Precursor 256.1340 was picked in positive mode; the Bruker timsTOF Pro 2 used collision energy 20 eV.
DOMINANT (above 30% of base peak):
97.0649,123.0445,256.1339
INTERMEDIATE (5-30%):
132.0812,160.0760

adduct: [M+H]+
formula: C16H17NO2
groups: amide, benzene ring, furan
smiles: Cc1cc(C(=O)Nc2ccc3c(c2)CCC3)c(C)o1
name: N-(2,3-dihydro-1H-inden-5-yl)-2,5-dimethylfuran-3-carboxamide
